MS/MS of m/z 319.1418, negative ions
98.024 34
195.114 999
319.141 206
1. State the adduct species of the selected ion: [M-H]-
2. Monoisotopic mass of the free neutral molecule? 320.1485
3. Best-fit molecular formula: C15H20N4O4
4. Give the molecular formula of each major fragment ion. 195.114 C10H15N2O2-, 98.024 C4H4NO2-
5. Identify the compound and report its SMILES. O=C(O)Cn1ccc(NC(=O)C2CC(=O)N(C3CCCC3)C2)n1
6. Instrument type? Bruker timsTOF Pro 2
7. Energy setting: 20 eV
8. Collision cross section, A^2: 173.8
